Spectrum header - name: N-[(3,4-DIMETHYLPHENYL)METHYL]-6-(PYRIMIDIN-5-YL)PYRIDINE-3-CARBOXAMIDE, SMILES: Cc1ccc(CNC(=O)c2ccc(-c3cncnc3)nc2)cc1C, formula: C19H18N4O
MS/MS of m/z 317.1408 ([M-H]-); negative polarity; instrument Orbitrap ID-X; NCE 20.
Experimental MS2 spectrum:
large [>30%]: 156.0558 [C9H6N3-], 317.1395 [C19H17N4O-]
medium [5-30%]: 132.0810 [C9H10N-], 174.0663
